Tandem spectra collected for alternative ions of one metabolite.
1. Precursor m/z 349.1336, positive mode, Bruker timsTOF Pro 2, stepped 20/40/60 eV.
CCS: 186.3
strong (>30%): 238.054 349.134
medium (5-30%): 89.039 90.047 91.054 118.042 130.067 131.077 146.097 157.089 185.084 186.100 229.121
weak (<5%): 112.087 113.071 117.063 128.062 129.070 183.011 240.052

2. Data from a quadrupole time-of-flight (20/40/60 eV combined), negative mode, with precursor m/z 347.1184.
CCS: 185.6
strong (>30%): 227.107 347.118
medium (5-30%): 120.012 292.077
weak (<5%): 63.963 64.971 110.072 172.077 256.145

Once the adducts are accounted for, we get 348.1263 from 349.1336 as [M+H]+, 348.1257 from 347.1184 as [M-H]-.
FORMULA: C16H20N4O3S
FRAGMENTS: from the [M+H]+ precursor, 238.054 C11H12NO3S+; 112.087 C5H10N3+; 91.054 C7H7+; 90.047 C7H6+; 89.039 C7H5+
SMILES: C1(NS(=O)(=O)c2ccc(C)c(C(=O)Nc3cc(C)nn3C)c2)CC1
